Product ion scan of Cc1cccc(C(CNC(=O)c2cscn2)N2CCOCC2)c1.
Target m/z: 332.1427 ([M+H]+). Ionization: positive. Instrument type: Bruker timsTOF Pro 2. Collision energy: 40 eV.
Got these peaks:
- high [over 30%]: 111.985
- mid [5 to 30%]: 227.064,245.074
- low [up to 5%]: 83.990,117.070,200.054
CCS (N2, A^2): 179.0
